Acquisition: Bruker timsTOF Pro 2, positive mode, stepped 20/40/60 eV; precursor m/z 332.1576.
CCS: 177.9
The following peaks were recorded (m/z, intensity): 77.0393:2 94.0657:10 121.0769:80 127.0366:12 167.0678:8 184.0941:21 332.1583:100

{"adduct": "[M+H]+", "formula": "C18H19F2N3O", "smiles": "O=C(C1CCCc2[nH]ncc21)N1CC(Cc2ccc(F)cc2F)C1"}
